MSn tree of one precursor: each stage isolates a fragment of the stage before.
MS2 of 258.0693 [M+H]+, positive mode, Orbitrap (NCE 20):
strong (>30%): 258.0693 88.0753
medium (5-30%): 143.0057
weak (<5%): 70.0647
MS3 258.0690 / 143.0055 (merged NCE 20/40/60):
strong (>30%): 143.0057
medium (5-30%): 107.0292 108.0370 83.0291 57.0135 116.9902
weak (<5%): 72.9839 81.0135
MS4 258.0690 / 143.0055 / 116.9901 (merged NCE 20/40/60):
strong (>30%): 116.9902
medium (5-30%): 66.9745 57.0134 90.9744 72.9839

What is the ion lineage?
C12H14ClFNO2+, minus C5H9NO2 gives C7H5ClF+, minus C2H2 gives C5H3ClF+
formula	C12H13ClFNO2
smiles	c1(Cl)cccc(F)c1CC(=O)N1CC(CO)C1
